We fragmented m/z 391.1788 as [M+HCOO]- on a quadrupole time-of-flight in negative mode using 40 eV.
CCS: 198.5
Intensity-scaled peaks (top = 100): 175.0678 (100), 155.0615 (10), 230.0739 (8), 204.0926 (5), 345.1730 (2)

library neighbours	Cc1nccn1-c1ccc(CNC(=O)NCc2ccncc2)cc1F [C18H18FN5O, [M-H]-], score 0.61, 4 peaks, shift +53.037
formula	C18H23FN4O2
smiles	C(C)(NC(=O)NCc1ccc(-n2ccnc2C)c(F)c1)C1CCCO1
